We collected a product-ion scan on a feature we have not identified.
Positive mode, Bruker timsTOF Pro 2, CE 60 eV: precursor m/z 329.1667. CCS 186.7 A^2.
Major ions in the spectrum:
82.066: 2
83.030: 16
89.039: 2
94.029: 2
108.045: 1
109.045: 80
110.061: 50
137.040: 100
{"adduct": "[M+H]+", "formula": "C19H21FN2O2", "groups": "amide, benzene ring, pyridine, piperidine, aryl fluoride", "smiles": "Cc1ccc(F)c(C(=O)N2CCC(Oc3ccncc3C)CC2)c1", "name": "4-{[1-(2-fluoro-5-methylbenzoyl)piperidin-4-yl]oxy}-3-methylpyridine"}
